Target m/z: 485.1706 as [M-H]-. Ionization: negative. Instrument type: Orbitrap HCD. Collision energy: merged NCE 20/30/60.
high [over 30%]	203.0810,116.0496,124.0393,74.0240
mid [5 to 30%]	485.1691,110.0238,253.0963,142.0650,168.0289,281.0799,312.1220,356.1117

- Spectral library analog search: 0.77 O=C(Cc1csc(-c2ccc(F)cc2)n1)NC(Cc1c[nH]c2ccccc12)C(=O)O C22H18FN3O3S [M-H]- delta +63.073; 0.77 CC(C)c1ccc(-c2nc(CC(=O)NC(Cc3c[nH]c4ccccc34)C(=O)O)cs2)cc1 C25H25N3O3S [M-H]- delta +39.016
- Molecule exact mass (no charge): 486.1791
- Candidate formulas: C20H29F2N6O2PS (+0.1 ppm), C21H31N2O9P (+2.4 ppm), C28H26N2O6 (-2.5 ppm), C24H22N8O4 (+3.0 ppm), C12H30Cl2F2N10O4 (-3.7 ppm); 164 CHNOPSFCl formulas within 5 ppm
- What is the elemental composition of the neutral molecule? C28H26N2O6
- What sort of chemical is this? Phenylpropanoids and polyketides > Coumarins and derivatives
- Any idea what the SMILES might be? Cc1oc2cc3oc(=O)c(CCC(=O)NC(Cc4c[nH]c5ccccc45)C(=O)O)c(C)c3cc2c1C
- Name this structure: EiM07-28450
